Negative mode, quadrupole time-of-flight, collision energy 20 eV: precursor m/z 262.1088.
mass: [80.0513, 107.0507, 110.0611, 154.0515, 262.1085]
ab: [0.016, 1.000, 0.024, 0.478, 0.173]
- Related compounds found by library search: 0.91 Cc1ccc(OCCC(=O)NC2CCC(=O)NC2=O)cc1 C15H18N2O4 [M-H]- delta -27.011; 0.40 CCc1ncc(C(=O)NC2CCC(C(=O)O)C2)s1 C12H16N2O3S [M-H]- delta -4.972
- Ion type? [M-H]-
- Mass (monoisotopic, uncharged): 263.1158
- Neutral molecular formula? C14H17NO4
- What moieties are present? carboxylic acid; amide; benzene ring
- Candidate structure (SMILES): Cc1ccccc1OCCNC(=O)C1CC1C(=O)O
